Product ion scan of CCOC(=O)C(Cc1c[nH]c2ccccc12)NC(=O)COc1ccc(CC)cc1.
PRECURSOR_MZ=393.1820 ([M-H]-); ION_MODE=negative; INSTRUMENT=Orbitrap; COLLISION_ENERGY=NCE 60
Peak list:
96.0082 19
106.0415 8
121.0648 100
134.0965 3
144.0806 7
162.0912 6
